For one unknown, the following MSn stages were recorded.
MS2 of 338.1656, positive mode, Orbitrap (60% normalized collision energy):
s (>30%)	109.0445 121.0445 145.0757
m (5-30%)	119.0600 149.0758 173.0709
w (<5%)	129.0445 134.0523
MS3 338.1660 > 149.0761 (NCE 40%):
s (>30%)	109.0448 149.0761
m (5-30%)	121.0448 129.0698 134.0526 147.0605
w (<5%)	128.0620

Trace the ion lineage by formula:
C20H21FN3O+ -(C10H11N3O)-> C10H10F+
Adduct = [M+H]+
Formula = C20H20FN3O
Smiles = Cc1cccn2c(CC(=O)NCC3(c4ccc(F)cc4)CC3)cnc12
